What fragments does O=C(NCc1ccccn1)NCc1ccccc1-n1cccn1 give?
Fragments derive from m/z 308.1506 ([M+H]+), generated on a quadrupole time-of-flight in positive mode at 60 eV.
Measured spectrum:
strong (>30%): 130.0653 92.0495 [C6H6N+]
medium (5-30%): 157.0761 [C10H9N2+] 156.0685 [C10H8N2+] 128.0558 117.0575 [C8H7N+] 103.0545 65.0388
weak (<5%): 135.0554 [C7H7N2O+] 109.0763 [C6H9N2+] 77.0387 [C6H5+]
